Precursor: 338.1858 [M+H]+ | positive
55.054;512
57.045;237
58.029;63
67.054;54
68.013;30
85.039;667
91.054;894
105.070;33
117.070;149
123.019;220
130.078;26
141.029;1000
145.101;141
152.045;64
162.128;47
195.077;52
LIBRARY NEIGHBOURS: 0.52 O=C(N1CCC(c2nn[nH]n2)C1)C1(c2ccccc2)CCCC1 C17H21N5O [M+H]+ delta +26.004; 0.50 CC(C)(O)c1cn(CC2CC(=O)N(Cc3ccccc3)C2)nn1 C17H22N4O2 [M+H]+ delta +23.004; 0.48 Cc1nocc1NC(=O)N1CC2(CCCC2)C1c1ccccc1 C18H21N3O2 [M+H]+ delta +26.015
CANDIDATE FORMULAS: C17H27ClF3N (+0.3 ppm), C20H23N3O2 (-1.5 ppm), C12H25ClFN7O (-2.3 ppm); 15 CHNOPSFCl formulas within 5 ppm
FORMULA: C20H23N3O2
FRAGMENTS: 152.045 C6H6N3O2+; 145.101 C11H13+; 123.019 C5H3N2O2+; 117.070 C9H9+; 91.054 C7H7+; 67.054 C5H7+; 58.029 C2H4NO+; 55.054 C4H7+
DIAGNOSTIC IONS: 91.054 = benzyl/tropylium
RDBE: 11
GROUPS: amide, benzene ring, pyrrolidine
SMILES: O=C(c1cnc(OCC2CC2)cn1)N1CCCC1Cc1ccccc1
NAME: 2-(2-benzylpyrrolidine-1-carbonyl)-5-(cyclopropylmethoxy)pyrazine
INSTRUMENT: Orbitrap ID-X
COLLISION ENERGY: 60% (normalized)
